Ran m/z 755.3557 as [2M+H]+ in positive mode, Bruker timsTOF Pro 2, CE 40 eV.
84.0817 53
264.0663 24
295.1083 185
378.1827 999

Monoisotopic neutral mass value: 377.1739
Give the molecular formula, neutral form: C22H23N3O3
Formula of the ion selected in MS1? C44H47N6O6+
Annotated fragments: 378.1827 C22H24N3O3+, 295.1083 C17H15N2O3+, 84.0817 C5H10N+
Hallmark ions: 84.0817 = tetrahydropyridinium (piperidine type)
Enter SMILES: CN(C(=O)c1cccc(CN2C(=O)c3ccccc3C2=O)c1)C1CCNCC1
